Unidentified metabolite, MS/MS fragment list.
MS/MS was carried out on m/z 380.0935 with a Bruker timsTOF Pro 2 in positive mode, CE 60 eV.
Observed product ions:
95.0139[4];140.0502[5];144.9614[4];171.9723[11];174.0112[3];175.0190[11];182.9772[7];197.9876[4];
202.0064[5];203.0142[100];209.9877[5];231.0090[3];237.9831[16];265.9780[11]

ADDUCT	[M+H]+
FORMULA	C18H19Cl2N3O2
SMILES	CNCC1CCN(C(=O)c2ccc(Oc3cccc(Cl)c3Cl)nc2)C1
NAME	({1-[6-(2,3-dichlorophenoxy)pyridine-3-carbonyl]pyrrolidin-3-yl}methyl)(methyl)amine
